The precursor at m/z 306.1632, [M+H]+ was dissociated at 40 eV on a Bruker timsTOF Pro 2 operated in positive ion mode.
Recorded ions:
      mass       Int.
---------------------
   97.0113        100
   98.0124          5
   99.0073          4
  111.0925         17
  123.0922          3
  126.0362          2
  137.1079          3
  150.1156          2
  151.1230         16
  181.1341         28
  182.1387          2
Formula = C16H23N3OS
Smiles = Cc1nn(C)c(C)c1C1OCCC1CNCc1ccsc1
